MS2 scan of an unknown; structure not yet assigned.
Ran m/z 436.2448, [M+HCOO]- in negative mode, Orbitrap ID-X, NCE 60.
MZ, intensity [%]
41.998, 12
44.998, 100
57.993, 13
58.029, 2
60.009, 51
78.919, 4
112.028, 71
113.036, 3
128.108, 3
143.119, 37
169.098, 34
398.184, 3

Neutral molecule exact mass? 391.2471. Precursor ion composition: C22H34N3O6-. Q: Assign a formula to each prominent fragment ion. 169.098 C8H13N2O2-, 143.119 C7H15N2O-, 112.028 C4H4N2O2-, 60.009 CH2NO2-, 44.998 CHO2-. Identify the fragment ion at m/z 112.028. C4H4N2O2-. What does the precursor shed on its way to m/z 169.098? C14H21NO4. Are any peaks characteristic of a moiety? 41.998 = cyanate. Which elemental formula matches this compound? C21H33N3O4. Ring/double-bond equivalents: 7. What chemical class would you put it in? Peptidomimetics / Hybrid peptides. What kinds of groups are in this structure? amide, benzene ring. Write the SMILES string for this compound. CNC(=O)C(NC(=O)C(CCCc1ccccc1)C(C)N(O)C=O)C(C)(C)C.
